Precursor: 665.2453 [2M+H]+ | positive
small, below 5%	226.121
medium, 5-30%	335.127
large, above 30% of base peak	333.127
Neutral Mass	332.1195
Formula	C17H20N2O3S
Instrument	Bruker timsTOF Pro 2
Collision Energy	20 eV
Ccs	247.5
